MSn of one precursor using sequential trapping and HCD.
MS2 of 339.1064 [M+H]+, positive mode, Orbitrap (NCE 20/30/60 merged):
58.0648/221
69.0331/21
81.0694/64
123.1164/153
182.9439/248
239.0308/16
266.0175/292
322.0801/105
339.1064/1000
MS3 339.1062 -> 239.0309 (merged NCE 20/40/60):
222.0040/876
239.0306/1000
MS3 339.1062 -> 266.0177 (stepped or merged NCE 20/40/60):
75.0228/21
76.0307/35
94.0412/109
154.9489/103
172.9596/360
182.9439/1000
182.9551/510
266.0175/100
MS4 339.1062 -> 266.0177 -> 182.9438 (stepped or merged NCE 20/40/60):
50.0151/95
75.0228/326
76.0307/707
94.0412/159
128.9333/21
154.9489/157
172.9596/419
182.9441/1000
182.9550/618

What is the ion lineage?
C16H24BrN2O+ -(C5H10NO)-> C11H14BrN+
C16H24BrN2O+ -(C4H11N)-> C12H13BrNO+ -(C5H9N)-> C7H4BrO+
1. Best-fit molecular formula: C16H23BrN2O
2. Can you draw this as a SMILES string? CC1(C)CC(NC(=O)c2cccc(Br)c2)CC(C)(C)N1
